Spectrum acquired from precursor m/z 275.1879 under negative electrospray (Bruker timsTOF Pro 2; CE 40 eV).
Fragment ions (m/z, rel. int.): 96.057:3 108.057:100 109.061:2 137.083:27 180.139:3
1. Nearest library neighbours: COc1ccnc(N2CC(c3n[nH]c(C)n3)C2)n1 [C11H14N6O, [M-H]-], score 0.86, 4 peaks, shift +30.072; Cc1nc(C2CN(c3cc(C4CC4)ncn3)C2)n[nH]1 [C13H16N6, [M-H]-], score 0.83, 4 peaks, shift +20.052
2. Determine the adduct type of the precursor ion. [M-H]-
3. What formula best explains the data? C15H24N4O
4. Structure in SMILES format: Cc1nc(C2CN(C(=O)CC3CCCCC3C)C2)n[nH]1
